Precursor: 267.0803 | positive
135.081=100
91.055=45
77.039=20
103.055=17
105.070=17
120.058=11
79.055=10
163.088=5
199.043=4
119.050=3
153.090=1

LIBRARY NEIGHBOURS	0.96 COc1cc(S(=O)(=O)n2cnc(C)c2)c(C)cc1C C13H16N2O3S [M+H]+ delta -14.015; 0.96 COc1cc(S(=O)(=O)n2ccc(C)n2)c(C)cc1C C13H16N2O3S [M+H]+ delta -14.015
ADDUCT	[M+H]+
FORMULA	C12H14N2O3S
RDBE	7
GROUPS	methoxy; benzene ring; pyrazole
NAME	1-(5-methoxy-2,4-dimethylbenzenesulfonyl)-1H-pyrazole
SMILES	COc1cc(S(=O)(=O)n2cccn2)c(C)cc1C
INSTRUMENT	Bruker timsTOF Pro 2
COLLISION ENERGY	stepped 20/40/60 eV
CCS	156.2
